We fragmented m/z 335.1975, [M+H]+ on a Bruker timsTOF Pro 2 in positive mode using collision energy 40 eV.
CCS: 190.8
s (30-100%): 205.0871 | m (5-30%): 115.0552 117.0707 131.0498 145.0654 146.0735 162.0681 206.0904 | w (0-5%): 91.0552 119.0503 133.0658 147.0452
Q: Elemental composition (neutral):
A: C18H26N2O4
Q: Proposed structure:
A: COc1c(CC=C)cc(C(=O)N2CCN(CCO)CC2)cc1OC
